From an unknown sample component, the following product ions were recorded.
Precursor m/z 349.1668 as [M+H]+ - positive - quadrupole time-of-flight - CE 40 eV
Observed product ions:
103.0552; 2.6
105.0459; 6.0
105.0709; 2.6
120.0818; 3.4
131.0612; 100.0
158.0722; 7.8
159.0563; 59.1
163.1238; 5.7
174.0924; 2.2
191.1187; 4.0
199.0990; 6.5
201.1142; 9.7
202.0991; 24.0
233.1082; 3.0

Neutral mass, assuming [M+H]+: 349.1668 - 1.0073 = 348.1595 Da.
60 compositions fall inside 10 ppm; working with C20H20N4O2 (+2.6 ppm; RDBE 13).
Main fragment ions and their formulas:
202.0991 C11H12N3O+, loss of C9H9NO
201.1142 C11H13N4+, loss of C9H8O2
199.0990 C11H11N4+, loss of C9H10O2
163.1238 C10H15N2+, loss of C10H6N2O2
159.0563 C9H7N2O+, loss of C11H14N2O
158.0722 C9H8N3+, loss of C11H13NO2
131.0612 C8H7N2+, loss of C12H14N2O2
Result: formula C20H20N4O2, SMILES Cc1ccccc1C1C(=O)NCCN1C(=O)Cc1cn2ccccc2n1
Stereo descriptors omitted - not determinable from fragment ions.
